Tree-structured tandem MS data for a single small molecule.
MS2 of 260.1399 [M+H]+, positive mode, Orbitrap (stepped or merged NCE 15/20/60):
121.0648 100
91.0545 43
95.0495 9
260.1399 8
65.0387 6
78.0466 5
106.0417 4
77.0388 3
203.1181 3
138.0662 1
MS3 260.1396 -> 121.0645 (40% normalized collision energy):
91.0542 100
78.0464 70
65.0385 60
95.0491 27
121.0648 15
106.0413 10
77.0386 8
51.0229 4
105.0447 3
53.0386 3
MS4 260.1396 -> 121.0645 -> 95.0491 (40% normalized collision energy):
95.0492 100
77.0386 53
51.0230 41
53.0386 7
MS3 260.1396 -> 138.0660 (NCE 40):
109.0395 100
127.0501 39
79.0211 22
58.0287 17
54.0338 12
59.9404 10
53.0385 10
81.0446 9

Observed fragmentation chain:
C14H18N3O2+ -(C6H9N3O)-> C8H9O+ -(C2H2)-> C6H7O+
C14H18N3O2+ -(C8H10O)-> C6H8N3O+
{"formula": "C14H17N3O2", "smiles": "c1cc(CN(C)C(=O)c2[nH]ncc2C)cc(OC)c1"}
